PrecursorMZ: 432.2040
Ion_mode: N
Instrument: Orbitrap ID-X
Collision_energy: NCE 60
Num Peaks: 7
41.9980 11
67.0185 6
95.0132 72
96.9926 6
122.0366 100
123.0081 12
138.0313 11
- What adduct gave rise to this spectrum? [M-H]-
- Empirical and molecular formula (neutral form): C24H27N5O3
- What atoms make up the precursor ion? C24H26N5O3-
- Can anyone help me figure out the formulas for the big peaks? 41.9980 CNO-
- Structure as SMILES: C1CN(c2ccc(-c3ccc(NC(=O)c4cc(OC)cc(OC)c4)cc3)nn2)CCN1C
